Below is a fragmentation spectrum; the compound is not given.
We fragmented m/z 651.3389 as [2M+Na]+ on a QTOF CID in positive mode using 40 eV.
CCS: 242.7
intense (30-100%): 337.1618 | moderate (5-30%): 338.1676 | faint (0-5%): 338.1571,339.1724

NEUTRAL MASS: 314.1743
PRECURSOR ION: C34H44N8NaO4+
FORMULA: C17H22N4O2
GROUPS: amide; pyridine; imidazole
SMILES: CN(Cc1cccnc1)C(=O)C1CCCOC1c1nccn1C
